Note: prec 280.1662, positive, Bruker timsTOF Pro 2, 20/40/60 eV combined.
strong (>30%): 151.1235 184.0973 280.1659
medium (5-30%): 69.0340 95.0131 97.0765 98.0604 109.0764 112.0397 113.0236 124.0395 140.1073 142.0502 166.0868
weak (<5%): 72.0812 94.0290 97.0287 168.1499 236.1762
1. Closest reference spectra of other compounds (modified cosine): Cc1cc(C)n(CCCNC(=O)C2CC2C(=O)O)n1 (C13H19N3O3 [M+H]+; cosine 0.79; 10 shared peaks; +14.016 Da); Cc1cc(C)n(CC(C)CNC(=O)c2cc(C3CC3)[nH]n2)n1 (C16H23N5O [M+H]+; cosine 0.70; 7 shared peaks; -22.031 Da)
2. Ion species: [M+H]+
3. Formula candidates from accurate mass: C14H21N3O3 (+2.3 ppm), C12H23F2N3S (+3.0 ppm), C13H26ClNO3 (-4.3 ppm), C9H22ClN7O (+5.3 ppm), C12H18FN7 (-6.6 ppm); 11 CHNOPSFCl formulas within 10 ppm
4. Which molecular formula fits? C14H21N3O3
5. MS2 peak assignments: 184.0973 C9H14NO3+, 151.1235 C9H15N2+, 113.0236 C5H5O3+
6. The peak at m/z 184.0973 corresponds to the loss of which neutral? C5H8N2
7. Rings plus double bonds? 6
8. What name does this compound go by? 1-{[3-(3,5-dimethyl-1H-pyrazol-1-yl)-2-methylpropyl]carbamoyl}cyclopropane-1-carboxylic acid
9. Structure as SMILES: Cc1cc(C)n(CC(C)CNC(=O)C2(C(=O)O)CC2)n1
